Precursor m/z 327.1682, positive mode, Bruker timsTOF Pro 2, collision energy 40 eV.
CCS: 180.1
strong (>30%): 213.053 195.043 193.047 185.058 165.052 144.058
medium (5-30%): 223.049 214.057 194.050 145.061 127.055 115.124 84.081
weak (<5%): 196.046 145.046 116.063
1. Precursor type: [M+H]+
2. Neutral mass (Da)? 326.1606
3. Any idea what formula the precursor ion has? C17H22F3N2O+
4. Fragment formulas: 213.053 C11H8F3O+, 195.043 C11H6F3+, 193.047 C11H7F2O+, 185.058 C10H8F3+, 144.058 C10H8O+, 116.063 C9H8+, 115.124 C6H15N2+, 84.081 C5H10N+
5. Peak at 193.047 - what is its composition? C11H7F2O+
6. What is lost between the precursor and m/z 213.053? C6H14N2
7. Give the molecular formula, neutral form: C17H21F3N2O
8. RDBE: 7
9. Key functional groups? amide; secondary amine; benzene ring; pyrrolidine; trifluoromethyl
10. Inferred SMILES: CNCC1CCN(C(=O)C2CC2c2cccc(C(F)(F)F)c2)C1
11. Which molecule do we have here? methyl[(1-{2-[3-(trifluoromethyl)phenyl]cyclopropanecarbonyl}pyrrolidin-3-yl)methyl]amine
